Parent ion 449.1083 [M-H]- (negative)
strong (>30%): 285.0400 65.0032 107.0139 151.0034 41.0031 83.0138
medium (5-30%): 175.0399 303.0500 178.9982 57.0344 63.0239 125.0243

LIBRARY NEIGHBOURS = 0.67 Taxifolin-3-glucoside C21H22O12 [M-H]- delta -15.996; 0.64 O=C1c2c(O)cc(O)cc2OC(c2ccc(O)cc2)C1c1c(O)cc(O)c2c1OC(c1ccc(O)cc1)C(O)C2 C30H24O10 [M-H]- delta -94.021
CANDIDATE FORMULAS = C21H22O11 (-1.4 ppm), C16H19N8O6P (-2.1 ppm), C22H24Cl2F4O (+3.4 ppm); 167 CHNOPSFCl formulas within 5 ppm
FORMULA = C21H22O11
PRECURSOR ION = C21H21O11-
FRAGMENTS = 303.0500 C15H11O7-; 285.0400 C15H9O6-; 175.0399 C10H7O3-; 151.0034 C7H3O4-; 107.0139 C6H3O2-; 83.0138 C4H3O2-; 65.0032 C4HO-; 41.0031 C2HO-
NEUTRAL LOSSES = C6H10O4 (an anhydro-deoxyhexose) to 303.0500
CLASS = Phenylpropanoids and polyketides > Flavonoids > Flavonoid glycosides
SMILES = Oc1cc(O)cc2c1C(=O)C(OC1OC(C)C(O)C(O)C1O)C(c1ccc(O)c(O)c1)O2
REPORTED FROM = Smilax glabra, Vitis vinifera, Hypericum perforatum, Engelhardia roxburghiana and others
INSTRUMENT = Orbitrap ID-X, MSn scans merged into one pseudo-MS2
COLLISION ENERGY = merged NCE 20/30/40/60
